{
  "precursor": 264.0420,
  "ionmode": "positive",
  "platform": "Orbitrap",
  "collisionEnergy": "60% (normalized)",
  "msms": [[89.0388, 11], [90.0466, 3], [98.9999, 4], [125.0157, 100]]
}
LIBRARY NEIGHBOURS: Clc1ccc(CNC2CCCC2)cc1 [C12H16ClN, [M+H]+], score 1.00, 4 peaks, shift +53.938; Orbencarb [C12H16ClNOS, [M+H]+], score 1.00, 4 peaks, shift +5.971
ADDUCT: [M+H]+
NEUTRAL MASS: 263.0349
FORMULA: C13H10ClNO3
DIAGNOSTIC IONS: 125.0157 = chlorobenzyl
SMILES: O=C(O)c1ccc(=O)n(Cc2ccccc2Cl)c1
